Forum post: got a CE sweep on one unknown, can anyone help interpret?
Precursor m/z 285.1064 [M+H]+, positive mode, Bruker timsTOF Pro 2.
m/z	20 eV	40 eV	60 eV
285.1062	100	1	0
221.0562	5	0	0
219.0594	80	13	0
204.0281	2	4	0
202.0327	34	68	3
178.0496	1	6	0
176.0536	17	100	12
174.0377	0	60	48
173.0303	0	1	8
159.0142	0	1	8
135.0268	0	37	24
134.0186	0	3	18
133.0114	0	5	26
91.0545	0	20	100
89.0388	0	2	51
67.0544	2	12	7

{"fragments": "219.0594 C11H11N2OS+, 202.0327 C11H8NOS+, 176.0536 C10H10NS+, 174.0377 C10H8NS+, 89.0388 C7H5+, 67.0544 C5H7+", "formula": "C16H16N2OS", "smiles": "Cc1nc(-c2ccc(C(=O)NC3CC=CC3)cc2)cs1"}
